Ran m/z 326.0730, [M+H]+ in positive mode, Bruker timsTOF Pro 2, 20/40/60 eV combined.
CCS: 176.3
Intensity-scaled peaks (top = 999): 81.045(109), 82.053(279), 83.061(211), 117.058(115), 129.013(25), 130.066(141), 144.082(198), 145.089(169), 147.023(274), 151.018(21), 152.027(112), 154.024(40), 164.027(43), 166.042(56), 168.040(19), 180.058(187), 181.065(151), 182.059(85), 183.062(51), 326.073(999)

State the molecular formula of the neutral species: C14H16ClN3O2S. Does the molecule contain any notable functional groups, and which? aniline nitrogen, sulfonamide, benzene ring, pyrazole, aryl chloride. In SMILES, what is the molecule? Cn1cc(S(=O)(=O)N2CCCCc3cc(Cl)ccc32)cn1.
